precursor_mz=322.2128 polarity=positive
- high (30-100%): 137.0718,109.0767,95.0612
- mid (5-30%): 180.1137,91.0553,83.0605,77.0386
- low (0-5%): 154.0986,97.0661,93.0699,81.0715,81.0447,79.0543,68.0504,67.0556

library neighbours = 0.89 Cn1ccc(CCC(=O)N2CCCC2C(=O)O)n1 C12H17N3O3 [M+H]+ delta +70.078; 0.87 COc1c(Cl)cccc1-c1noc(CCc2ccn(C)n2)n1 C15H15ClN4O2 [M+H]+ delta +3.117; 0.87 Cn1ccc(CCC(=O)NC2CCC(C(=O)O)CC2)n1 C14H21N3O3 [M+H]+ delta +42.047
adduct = [M+H]+
neutral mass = 321.2052
formula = C17H27N3O3
fragments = 180.1137 C9H14N3O+; 137.0718 C7H9N2O+; 109.0767 C6H9N2+; 95.0612 C5H7N2+; 91.0553 C7H7+; 83.0605 C4H7N2+; 77.0386 C6H5+
name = N-[(1R,3R)-3-ethoxy-7-oxaspiro[3.5]nonan-1-yl]-3-(1-methyl-1H-imidazol-5-yl)propanamide
smiles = CCOC1CC(NC(=O)CCc2cncn2C)C12CCOCC2
instrument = Bruker timsTOF Pro 2
collision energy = 60 eV
ccs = 174.2
